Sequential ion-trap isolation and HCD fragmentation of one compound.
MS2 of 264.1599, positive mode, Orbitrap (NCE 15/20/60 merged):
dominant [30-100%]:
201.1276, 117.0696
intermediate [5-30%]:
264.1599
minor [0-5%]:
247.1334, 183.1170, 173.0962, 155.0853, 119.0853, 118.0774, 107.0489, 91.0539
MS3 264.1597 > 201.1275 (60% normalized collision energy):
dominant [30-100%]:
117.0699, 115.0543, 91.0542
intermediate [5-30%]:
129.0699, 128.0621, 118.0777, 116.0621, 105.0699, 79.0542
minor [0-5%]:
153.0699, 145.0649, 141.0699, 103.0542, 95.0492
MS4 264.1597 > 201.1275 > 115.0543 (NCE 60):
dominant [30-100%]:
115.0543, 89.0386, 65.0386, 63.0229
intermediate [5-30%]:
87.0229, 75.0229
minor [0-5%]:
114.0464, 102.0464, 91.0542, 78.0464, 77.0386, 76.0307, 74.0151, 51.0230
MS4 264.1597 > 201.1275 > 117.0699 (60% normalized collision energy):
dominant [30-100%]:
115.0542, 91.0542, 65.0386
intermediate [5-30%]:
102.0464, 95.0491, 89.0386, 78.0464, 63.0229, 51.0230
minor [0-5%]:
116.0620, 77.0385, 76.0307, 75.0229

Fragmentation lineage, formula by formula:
C15H22NO3+ -(CH5NO2)-> C14H17O+ -(C5H10O)-> C9H7+
C15H22NO3+ -(CH5NO2)-> C14H17O+ -(C5H8O)-> C9H9+
adduct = [M+NH4]+
formula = C15H18O3
name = Loxoprofen
smiles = CC(C(=O)O)c1ccc(CC2CCCC2=O)cc1
